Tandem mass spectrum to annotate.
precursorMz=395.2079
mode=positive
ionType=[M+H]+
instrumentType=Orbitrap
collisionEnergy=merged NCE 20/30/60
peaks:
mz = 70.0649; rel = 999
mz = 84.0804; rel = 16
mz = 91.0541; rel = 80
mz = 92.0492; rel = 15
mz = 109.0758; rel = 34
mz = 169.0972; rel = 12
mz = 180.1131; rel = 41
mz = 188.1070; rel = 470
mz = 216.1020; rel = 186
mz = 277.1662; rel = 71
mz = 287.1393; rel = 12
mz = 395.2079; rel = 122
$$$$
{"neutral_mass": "394.2005", "formula": "C22H26N4O3", "groups": "amide, benzene ring, pyridine, pyrrolidine", "smiles": "O=C(CCNC(=O)C1CCCN1C(=O)Cc1ccccc1)NCc1cccnc1"}
